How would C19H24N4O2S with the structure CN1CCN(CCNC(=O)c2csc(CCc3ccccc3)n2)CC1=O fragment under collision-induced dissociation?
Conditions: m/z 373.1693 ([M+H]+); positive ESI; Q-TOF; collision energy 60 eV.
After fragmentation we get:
91.055 100 C7H7+
96.998 2 C4H3NS+
105.071 3 C8H9+
123.002 4 C5H3N2S+
124.010 5 C5H4N2S+
124.994 6
130.066 3
137.018 3 C6H5N2S+
147.027 4
154.065 3
162.038 10
168.036 14 C7H8N2OS+
173.029 4
188.054 6 C11H10NS+
215.064 30 C12H11N2S+
216.048 38 C12H10NOS+
218.044 3
259.091 12 C14H15N2OS+
CCS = 195.8
